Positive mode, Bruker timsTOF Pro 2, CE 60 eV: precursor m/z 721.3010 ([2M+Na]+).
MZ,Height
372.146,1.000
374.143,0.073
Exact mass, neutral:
349.1557
Q: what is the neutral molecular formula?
C18H24ClN3O2
